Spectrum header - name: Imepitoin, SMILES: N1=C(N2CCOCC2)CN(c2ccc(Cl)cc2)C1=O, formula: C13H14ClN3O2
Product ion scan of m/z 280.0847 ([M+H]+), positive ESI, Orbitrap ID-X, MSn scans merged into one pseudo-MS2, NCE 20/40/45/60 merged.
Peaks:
dominant [over 30%]: 280.0850
intermediate [5 to 30%]: 56.0493, 72.0442, 82.0649, 89.0385, 100.0756, 117.0572, 130.0651, 131.0729, 138.0105, 166.0420, 193.0530, 237.0793
minor [up to 5%]: 75.0229, 90.0464, 95.0491
